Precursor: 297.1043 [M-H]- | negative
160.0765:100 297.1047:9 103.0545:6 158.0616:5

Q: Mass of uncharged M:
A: 298.1118
Q: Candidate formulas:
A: C17H15FN2O2 (-0.6 ppm), C10H20FN2O5P (+7.3 ppm), C15H14F4N2 (+7.6 ppm); 39 CHNOPSFCl formulas within 10 ppm
Q: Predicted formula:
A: C17H15FN2O2
Q: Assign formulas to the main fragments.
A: 160.0765 C10H10NO-; 158.0616 C10H8NO-; 103.0545 C8H7-
Q: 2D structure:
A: CN1CC(C(=O)Nc2ccc(F)cc2)c2ccccc2C1=O
Q: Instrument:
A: Bruker timsTOF Pro 2
Q: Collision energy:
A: 20 eV
Q: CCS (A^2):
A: 192.7
